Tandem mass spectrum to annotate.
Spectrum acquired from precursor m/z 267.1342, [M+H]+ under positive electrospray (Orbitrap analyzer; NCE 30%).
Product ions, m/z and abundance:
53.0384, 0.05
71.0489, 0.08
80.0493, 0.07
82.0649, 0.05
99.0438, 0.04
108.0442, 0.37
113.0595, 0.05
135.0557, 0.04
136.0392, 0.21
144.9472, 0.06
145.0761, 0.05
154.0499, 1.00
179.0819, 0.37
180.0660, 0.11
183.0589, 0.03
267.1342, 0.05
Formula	C13H18N2O4
Groups	amide, methoxy, morpholine
Smiles	COCC1CN(C(=O)c2ncoc2C2CC2)CCO1
